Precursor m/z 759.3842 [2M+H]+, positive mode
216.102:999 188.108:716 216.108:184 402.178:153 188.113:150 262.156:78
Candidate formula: C22H25N3O3. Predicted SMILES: c1ccc(NC(=O)C2CCCN2C(=O)Cc2ccccc2)cc1N(C)C(C)=O. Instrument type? Bruker timsTOF Pro 2. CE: 40 eV. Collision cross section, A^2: 264.3.
